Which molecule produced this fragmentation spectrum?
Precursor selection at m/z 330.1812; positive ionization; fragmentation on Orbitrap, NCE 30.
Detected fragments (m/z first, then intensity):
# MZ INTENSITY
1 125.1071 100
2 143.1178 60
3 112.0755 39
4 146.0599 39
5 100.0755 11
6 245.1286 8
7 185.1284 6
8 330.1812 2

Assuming [M+H]+, subtracting the adduct gives 330.1812 - 1.0073 = 329.1739 Da for the neutral.
17 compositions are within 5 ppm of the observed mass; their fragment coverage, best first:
C18H23N3O3 -0.1 ppm, 100%
C12H24N7O2P +3.1 ppm, 100%
C11H23N9OS -2.1 ppm, 98%
C11H20FN9O2 +4.6 ppm, 97%
Fragment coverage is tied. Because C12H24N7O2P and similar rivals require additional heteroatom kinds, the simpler C18H23N3O3 is chosen (-0.1 ppm; RDBE 9).
Which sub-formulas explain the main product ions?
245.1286 C14H17N2O2+, loss of C4H7NO
185.1284 C9H17N2O2+, loss of C9H7NO
146.0599 C9H8NO+, loss of C9H16N2O2
143.1178 C7H15N2O+, loss of C11H9NO2
125.1071 C7H13N2+, loss of C11H11NO3
112.0755 C6H10NO+, loss of C12H14N2O2
100.0755 C5H10NO+, loss of C13H14N2O2
Substructures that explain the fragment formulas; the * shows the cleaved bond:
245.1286 *CCN(C)C(=O)CC1CC(=O)Nc2ccccc21
185.1284 *CC(=O)N(C)CCN1CCCC1=O
146.0599 *C1CC(=O)Nc2ccccc21
143.1178 *N(C)CCN1CCCC1=O
Pretty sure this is CN(CCN1CCCC1=O)C(=O)CC1CC(=O)Nc2ccccc21 - formula checks out as C18H23N3O3.
